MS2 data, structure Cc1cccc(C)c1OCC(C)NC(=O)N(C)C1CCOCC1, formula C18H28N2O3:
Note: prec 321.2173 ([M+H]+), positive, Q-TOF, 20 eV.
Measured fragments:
116.1075:100;83.0495:40;321.2175:21;199.1445:18;85.0651:12;142.0868:11;163.1117:2
